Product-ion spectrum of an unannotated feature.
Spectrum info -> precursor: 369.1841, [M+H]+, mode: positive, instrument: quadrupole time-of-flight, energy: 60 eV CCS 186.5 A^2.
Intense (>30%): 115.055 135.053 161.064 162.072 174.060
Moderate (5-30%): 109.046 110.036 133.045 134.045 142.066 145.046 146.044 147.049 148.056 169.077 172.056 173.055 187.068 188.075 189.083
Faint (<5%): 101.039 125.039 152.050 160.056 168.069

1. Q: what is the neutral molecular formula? C19H21FN6O
2. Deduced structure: Cn1cnc(C(=O)N2Cc3cnn(-c4ccc(F)cc4)c3CC(C)(C)C2)n1
